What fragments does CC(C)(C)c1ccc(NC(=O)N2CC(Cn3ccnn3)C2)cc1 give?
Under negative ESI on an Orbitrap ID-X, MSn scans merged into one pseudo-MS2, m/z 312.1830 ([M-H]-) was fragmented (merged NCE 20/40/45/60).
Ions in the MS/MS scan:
312.1828:100 243.1501:31 203.1184:8 148.1130:42 109.0766:12 81.0454:7 68.0248:14 41.9982:13
